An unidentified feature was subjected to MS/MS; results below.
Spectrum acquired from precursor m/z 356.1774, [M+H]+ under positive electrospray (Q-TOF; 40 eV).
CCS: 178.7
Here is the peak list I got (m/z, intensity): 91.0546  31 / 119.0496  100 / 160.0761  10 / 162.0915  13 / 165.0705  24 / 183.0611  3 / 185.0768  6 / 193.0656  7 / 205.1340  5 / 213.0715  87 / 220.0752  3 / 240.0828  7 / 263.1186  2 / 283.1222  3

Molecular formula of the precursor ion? C20H23FN3O2+
Annotation, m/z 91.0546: C7H7+
The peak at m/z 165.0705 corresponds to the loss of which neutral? C10H13N3O
Which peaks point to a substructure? 91.0546 = benzyl/tropylium
Anyone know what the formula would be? C20H22FN3O2
Predicted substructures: amide; lactam; tertiary amine; benzene ring; piperazine; aryl fluoride
Please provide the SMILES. CN(C)Cc1cccc(C(=O)N2CCNC(=O)C2c2ccccc2F)c1
